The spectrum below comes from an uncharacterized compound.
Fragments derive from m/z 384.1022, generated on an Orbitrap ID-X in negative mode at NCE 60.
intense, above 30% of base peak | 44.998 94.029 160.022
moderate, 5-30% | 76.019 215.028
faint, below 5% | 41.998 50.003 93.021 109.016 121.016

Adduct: [M+HCOO]-
Formula: C18H17N3O2S
Smiles: CCOc1ccc(C(=O)NCc2cncc(-c3cccs3)c2)cn1
